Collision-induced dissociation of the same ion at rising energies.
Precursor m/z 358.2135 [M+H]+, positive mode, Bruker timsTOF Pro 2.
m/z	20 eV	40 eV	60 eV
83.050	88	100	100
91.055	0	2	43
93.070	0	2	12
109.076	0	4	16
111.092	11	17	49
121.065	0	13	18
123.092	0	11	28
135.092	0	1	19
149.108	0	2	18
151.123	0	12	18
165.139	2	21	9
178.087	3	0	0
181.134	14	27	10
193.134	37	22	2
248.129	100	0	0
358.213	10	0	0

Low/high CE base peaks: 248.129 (C14H18NO3+) / 83.050 (C5H7O+).
- Annotate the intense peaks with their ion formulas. 248.129 C14H18NO3+; 193.134 C11H17N2O+; 181.134 C10H17N2O+; 165.139 C10H17N2+; 151.123 C9H15N2+; 149.108 C9H13N2+; 135.092 C8H11N2+; 123.092 C7H11N2+
- Anyone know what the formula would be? C20H27N3O3
- Structure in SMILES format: n1(C)nc(C)c(C2OCCC2CNC(=O)COc2ccc(C)cc2)c1C
- Compound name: 2-(4-methylphenoxy)-N-{[(2S,3R)-2-(1,3,5-trimethyl-1H-pyrazol-4-yl)oxolan-3-yl]methyl}acetamide
